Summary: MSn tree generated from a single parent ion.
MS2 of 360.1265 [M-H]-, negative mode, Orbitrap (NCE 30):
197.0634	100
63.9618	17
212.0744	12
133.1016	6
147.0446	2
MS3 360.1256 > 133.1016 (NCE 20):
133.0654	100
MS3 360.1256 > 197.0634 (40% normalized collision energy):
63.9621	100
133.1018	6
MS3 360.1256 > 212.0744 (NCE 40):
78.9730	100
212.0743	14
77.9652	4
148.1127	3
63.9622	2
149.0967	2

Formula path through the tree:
C19H22NO4S- -(C9H9NO4S)-> C10H13-
C19H22NO4S- -(C9H9NO2)-> C10H13O2S-
C19H22NO4S- -(C9H8O2)-> C10H14NO2S-
1. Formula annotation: C19H23NO4S
2. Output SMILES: Cc1cc(C)c(C)c(S(=O)(=O)NC(Cc2ccccc2)C(=O)O)c1C
